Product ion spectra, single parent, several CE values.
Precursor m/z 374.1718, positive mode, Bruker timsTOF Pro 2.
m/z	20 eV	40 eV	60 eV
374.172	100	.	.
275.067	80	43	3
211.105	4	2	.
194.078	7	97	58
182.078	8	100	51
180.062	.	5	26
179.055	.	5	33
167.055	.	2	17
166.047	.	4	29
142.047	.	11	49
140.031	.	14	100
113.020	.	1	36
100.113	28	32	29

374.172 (C17H26F2N3O2S+) dominates at low energy and 140.031 (C7H4F2N+) at high energy.
adduct: [M+H]+
formula: C17H25F2N3O2S
name: N-{[1-(3,4-difluorophenyl)pyrrolidin-3-yl]methyl}-3-methylpiperidine-1-sulfonamide
smiles: CC1CCCN(S(=O)(=O)NCC2CCN(c3ccc(F)c(F)c3)C2)C1
